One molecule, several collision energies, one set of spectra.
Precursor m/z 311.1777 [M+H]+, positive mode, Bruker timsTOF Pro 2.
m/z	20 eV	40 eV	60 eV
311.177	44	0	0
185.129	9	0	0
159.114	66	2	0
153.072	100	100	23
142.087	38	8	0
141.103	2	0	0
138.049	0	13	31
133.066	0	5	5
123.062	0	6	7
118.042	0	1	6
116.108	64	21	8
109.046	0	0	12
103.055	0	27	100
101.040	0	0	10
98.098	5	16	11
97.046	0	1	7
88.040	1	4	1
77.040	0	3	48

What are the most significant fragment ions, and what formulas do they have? 159.114 C7H15N2O2+; 153.072 C9H10FO+; 142.087 C7H12NO2+; 138.049 C8H7FO+; 116.108 C6H14NO+; 109.046 C7H6F+; 98.098 C6H12N+. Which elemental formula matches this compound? C16H23FN2O3. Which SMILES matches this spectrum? COc1cccc(F)c1C(C)NC(=O)N1CCCC(CO)C1.
